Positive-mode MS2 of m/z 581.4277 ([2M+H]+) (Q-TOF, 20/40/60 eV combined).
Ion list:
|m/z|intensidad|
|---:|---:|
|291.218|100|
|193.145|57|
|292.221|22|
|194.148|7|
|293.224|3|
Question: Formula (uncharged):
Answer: C16H26N4O
Question: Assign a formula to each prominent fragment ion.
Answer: 291.218 C16H27N4O+, 193.145 C10H17N4+
Question: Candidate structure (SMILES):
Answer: c1nnc(C2CCN(C(=O)CC(C)(C)C)CC2)n1C1CC1
